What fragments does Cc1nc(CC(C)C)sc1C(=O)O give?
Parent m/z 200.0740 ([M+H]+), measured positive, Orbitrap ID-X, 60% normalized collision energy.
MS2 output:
TALL, 30-100%: m/z 157.019 113.029
MEDIUM, 5-30%: m/z 73.010 69.987 44.979 70.995 68.049 112.021 111.013 114.037 72.002 87.013 140.016 139.009 158.027
SHORT, 0-5%: m/z 42.034
